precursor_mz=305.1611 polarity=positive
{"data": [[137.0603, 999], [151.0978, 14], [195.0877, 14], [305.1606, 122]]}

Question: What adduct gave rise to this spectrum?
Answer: [M+H]+
Question: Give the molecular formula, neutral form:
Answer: C15H20N4O3
Question: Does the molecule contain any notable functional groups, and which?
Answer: amide, alcohol, pyrrolidine, furan
Question: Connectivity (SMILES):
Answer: CC(C)c1occc1C(=O)N1CCC(O)(Cn2ccnn2)C1
Question: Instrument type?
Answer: Bruker timsTOF Pro 2
Question: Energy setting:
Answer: 20 eV
Question: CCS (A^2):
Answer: 168.0
